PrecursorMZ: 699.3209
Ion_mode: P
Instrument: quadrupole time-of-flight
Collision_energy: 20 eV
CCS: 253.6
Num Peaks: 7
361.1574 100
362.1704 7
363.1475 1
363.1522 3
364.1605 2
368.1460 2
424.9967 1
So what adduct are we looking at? [2M+Na]+
Elemental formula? C17H26N2O3S
Total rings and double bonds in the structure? 6
